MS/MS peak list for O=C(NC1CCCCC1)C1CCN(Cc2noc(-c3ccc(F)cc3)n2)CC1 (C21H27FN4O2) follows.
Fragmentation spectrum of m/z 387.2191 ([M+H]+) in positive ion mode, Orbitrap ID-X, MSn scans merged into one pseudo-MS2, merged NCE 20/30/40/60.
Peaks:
strong (>30%): 96.081 126.091 223.180 387.219
medium (5-30%): 55.054 69.070 95.073 98.060 98.096 112.076 123.091 124.075 288.114
weak (<5%): 70.065 83.085 94.065 108.081 123.024 180.138 194.154
